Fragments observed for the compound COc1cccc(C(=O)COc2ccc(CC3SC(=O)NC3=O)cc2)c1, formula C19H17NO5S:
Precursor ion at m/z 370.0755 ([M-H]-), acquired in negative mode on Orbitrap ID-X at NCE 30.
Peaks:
41.9981 100
114.9729 11
145.0291 3
150.0141 4
178.0089 8
193.0322 3
221.0143 3
253.0863 2
279.0653 5
310.1072 6
327.0681 11
370.0739 12
